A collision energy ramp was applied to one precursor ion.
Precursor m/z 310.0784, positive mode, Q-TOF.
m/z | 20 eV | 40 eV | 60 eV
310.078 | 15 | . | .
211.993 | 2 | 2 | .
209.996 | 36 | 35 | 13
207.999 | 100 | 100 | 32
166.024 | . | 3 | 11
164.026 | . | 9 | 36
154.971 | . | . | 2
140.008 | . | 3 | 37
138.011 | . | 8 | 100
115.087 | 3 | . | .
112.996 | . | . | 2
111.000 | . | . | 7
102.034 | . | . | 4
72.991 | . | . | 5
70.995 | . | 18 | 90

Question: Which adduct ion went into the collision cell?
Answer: [M+H]+
Question: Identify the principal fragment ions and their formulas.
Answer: 207.999 C10H7ClNS+
Question: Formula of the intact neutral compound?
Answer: C14H16ClN3OS
Question: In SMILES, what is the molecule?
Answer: O=C(CN(C)C)NCc1cnc(-c2ccc(Cl)cc2)s1
